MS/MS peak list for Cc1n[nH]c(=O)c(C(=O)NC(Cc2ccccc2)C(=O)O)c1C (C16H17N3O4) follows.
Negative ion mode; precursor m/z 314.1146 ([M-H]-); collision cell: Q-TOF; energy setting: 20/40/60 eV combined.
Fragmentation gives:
      m/z INTENSITY
-------------------
 116.0507        29
 118.0664       166
 123.0569       253
 150.0676        96
 151.0517        23
 164.0470        23
 190.0513        38
 197.0723        39
 229.0981        24
 240.0779        24
 242.1265        32
 252.1147        24
 255.1021       163
 270.1250       999
 314.1149        61
CCS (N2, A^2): 173.1
